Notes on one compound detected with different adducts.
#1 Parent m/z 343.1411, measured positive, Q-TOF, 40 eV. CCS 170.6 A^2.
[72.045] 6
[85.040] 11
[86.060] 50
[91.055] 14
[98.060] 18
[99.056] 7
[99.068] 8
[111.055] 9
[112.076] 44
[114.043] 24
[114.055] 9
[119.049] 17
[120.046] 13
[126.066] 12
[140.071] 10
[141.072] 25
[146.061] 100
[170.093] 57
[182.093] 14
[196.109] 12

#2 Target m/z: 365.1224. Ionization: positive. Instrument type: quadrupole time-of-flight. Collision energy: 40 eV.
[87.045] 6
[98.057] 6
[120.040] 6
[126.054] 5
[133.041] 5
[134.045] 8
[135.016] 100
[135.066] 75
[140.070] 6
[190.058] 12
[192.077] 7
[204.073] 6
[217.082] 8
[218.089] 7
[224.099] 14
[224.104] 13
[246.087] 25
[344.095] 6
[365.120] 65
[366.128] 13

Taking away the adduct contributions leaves 342.1338 from 343.1411 as [M+H]+, 342.1332 from 365.1224 as [M+Na]+.
- Best-fit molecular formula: C17H18N4O4
- Assign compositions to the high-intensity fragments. from the [M+H]+ precursor, 170.093 C7H12N3O2+, 146.061 C9H8NO+, 114.043 C4H6N2O2+, 112.076 C6H10NO+, 86.060 C4H8NO+
- SMILES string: Cc1nnc(C2CN(C(=O)C(C)Oc3ccccc3C#N)CCO2)o1
